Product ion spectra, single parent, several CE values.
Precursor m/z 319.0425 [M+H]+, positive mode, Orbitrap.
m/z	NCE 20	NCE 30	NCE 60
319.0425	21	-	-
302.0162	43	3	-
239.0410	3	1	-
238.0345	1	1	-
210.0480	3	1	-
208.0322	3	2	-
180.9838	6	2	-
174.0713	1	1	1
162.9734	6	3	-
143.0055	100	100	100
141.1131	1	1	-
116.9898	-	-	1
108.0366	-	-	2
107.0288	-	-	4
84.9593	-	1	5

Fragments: 302.0162 C11H10ClFN3O2S+, 143.0055 C7H5ClF+
Formula: C11H12ClFN4O2S
Smiles: NS(=O)(=O)CCc1cn(Cc2ccc(F)c(Cl)c2)nn1
